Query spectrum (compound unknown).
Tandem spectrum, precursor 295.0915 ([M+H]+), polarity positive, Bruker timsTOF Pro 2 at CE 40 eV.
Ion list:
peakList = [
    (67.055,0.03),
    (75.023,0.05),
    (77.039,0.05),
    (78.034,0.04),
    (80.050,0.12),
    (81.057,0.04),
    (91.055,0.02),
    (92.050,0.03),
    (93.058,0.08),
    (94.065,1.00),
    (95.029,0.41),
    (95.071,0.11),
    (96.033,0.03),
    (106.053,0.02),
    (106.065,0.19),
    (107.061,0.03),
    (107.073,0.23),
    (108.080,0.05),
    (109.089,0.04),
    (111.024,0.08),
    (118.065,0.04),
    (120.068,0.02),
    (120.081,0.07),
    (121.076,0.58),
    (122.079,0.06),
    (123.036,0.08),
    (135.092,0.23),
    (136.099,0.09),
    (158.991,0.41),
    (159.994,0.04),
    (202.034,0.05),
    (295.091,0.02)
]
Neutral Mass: 294.0838
Precursor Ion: C14H16FN2O2S+
Fragments: 158.991 C6H4FO2S+; 135.092 C8H11N2+; 121.076 C7H9N2+; 107.073 C7H9N+; 106.065 C7H8N+; 95.029 C6H4F+; 94.065 C6H8N+; 80.050 C5H6N+
Diagnostic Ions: 77.039 = phenyl
Formula: C14H15FN2O2S
Rdbe: 8
Groups: sulfonamide; benzene ring; aryl fluoride
Smiles: CC1c2cccn2CCN1S(=O)(=O)c1ccccc1F
